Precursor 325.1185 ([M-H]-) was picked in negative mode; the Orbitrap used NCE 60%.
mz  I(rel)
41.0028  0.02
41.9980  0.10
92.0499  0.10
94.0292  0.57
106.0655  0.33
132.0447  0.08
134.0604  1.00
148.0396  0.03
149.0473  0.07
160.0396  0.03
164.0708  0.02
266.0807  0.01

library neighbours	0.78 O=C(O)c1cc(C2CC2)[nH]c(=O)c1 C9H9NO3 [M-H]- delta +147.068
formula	C18H18N2O4
fragments	134.0604 C8H8NO-, 106.0655 C7H8N-, 94.0292 C5H4NO-
rdbe	11
smiles	COc1cc(=O)n2c(c1C(=O)Nc1ccc(C(C)=O)cc1)CCC2
